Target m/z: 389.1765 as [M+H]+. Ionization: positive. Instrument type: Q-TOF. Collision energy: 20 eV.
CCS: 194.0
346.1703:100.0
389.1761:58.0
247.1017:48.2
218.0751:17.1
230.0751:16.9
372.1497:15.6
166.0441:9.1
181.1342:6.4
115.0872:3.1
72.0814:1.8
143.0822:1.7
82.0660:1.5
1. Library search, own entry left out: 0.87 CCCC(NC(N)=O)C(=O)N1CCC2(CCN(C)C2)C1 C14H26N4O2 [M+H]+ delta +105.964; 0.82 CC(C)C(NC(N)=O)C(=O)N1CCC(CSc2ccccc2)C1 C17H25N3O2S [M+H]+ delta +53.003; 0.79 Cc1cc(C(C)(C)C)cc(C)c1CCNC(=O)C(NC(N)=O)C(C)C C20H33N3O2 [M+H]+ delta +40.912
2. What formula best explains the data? C18H24N6O2S
3. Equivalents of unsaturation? 10
4. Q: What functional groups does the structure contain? amide, urea, piperidine, pyrrolidine, thiophene, pyrimidine
5. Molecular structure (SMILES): CCCC(NC(N)=O)C(=O)N1CC2C(C1)C2Nc1ncnc2scc(C)c12
